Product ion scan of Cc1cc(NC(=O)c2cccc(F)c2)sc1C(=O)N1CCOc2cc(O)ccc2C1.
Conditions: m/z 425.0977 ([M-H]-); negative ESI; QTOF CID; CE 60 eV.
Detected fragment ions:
273.0505;3 [C14H10FN2OS-], 259.0348;5 [C13H8FN2OS-], 234.0406;39 [C12H9FNOS-], 150.0253;2 [C7H6N2S-], 138.0009;4 [C6H4NOS-], 121.0292;100 [C7H5O2-], 111.0148;30 [C5H5NS-], 110.0067;2 [C5H4NS-], 95.0304;9 [C6H4F-], 93.0350;8 [C6H5O-]
Collision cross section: 204.6
